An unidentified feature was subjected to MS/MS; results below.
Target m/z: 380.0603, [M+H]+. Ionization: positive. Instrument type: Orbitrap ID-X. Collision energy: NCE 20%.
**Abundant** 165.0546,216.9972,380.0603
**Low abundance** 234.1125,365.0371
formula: C16H18BrN3O3
name: 4-bromo-1-{[1-(2,3-dimethoxybenzoyl)azetidin-3-yl]methyl}-1H-pyrazole
smiles: COc1cccc(C(=O)N2CC(Cn3cc(Br)cn3)C2)c1OC
